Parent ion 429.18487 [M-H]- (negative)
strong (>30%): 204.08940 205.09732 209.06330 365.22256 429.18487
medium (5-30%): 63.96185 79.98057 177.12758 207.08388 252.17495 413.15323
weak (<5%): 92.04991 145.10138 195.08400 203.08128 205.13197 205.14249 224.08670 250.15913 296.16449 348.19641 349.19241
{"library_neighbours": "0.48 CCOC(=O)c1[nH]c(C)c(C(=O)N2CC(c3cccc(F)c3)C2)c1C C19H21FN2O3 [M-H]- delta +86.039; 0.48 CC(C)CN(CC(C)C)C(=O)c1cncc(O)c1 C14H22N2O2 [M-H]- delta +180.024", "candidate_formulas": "C23H30N2O4S (-1.1 ppm), C19H33ClF2O6 (-2.9 ppm), C20H37ClF2OS2 (-4.9 ppm); 78 CHNOPSFCl formulas within 5 ppm", "formula": "C23H30N2O4S", "precursor_ion": "C23H29N2O4S-", "fragments": "209.06330 C11H13O2S-, 205.09732 C11H13N2O2-, 204.08940 C11H12N2O2-", "groups": "amide, aniline nitrogen, sulfonamide, benzene ring, morpholine", "smiles": "c1(C)cc(C(C)(C)C)cc(S(=O)(=O)Nc2ccc(C(=O)N3CCOCC3)cc2)c1C", "instrument": "Orbitrap ID-X", "collision_energy": "NCE 60"}
